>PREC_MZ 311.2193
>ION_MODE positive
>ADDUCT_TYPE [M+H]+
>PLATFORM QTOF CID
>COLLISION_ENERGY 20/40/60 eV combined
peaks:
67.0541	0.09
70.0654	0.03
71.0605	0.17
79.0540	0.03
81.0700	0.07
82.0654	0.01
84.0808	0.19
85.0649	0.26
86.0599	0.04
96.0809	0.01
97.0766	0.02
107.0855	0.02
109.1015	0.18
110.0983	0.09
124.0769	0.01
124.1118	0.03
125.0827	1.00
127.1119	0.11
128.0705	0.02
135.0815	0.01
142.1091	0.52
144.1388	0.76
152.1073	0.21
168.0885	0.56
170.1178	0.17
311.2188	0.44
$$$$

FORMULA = C14H26N6O2
SMILES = CN(C)c1nnc(CNC(=O)N2CCCC2(C)CCCO)[nH]1
